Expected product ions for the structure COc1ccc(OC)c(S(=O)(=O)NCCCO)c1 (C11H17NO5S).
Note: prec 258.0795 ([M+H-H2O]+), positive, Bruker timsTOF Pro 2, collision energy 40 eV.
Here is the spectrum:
Major (30-100%) | 77.0384 [C6H5+], 92.0256 [C6H4O+], 107.0489 [C7H7O+]
Moderate (5-30%) | 79.0537 [C6H7+], 94.0412 [C6H6O+], 109.0648 [C7H9O+], 122.0356 [C7H6O2+], 125.0606 [C7H9O2+], 137.0592 [C8H9O2+]
Minor (0-5%) | 81.0723, 105.0325 [C7H5O+], 107.0128, 110.0367
